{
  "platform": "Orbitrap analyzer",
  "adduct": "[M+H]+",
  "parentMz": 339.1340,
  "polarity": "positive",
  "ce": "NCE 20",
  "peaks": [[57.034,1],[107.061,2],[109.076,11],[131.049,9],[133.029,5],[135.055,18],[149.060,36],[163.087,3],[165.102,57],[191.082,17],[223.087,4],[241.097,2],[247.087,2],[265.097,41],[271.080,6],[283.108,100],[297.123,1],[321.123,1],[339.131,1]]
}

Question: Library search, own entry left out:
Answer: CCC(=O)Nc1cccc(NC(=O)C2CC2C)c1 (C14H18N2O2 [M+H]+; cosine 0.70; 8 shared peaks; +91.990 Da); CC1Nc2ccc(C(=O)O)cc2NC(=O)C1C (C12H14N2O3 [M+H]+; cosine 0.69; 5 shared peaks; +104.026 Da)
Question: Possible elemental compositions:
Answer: C19H18N2O4 (+0.2 ppm), C12H24ClN4O3P (-2.2 ppm), C14H27ClN2OS2 (+4.1 ppm), C22H17F3 (-4.5 ppm); 36 CHNOPSFCl formulas within 5 ppm
Question: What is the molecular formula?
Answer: C19H18N2O4
Question: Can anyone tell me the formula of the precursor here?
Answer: C19H19N2O4+
Question: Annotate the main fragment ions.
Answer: 283.108 C16H15N2O3+, 265.097 C16H13N2O2+, 165.102 C9H13N2O+
Question: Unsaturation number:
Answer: 12
Question: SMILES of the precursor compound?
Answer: CCC(=O)Nc1ccc(NC(=O)CC2OC(=O)c3ccccc32)cc1
